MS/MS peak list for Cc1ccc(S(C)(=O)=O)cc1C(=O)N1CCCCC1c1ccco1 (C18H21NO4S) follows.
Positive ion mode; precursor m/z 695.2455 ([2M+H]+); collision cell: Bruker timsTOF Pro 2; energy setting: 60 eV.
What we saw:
strong (>30%): 135.081 197.027
medium (5-30%): 280.099
weak (<5%): 117.070 214.054
CCS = 246.6
